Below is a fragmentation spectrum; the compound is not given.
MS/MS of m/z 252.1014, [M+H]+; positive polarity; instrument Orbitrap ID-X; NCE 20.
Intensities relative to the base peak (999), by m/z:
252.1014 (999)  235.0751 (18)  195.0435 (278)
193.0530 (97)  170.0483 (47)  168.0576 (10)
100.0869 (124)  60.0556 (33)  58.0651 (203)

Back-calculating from [M+H]+, 252.1014 - 1.0073 yields a neutral mass of 251.0941 Da.
Got 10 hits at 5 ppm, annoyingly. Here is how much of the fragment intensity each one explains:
C6H11F2N7O2 -0.4 ppm, 64%
C8H17N3O4S +0.6 ppm, 99%
C11H14ClN5 +1.4 ppm, 100%
Annotation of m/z 168.0576 as C9H11ClN+ requires C11H14ClN5; C8H17N3O4S cannot supply it.
The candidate C11H14ClN5 wins on explained fragment intensity; error +1.4 ppm, RDBE 7.
MS2 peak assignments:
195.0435 C8H8ClN4+, loss of C3H7N
193.0530 C10H10ClN2+, loss of CH5N3
170.0483 C7H9ClN3+, loss of C4H6N2
100.0869 C4H10N3+, loss of C7H5ClN2
58.0651 C3H8N+, loss of C8H7ClN4
Putative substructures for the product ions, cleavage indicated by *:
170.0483 *N=C(N)N(*)c1ccc(Cl)cc1
Here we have Cycloguanil, C11H14ClN5, whose SMILES is c1cc(N2C(N)=NC(N)=NC2(C)C)ccc1Cl.
Can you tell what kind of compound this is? Organoheterocyclic compounds > Triazines > Aminotriazines
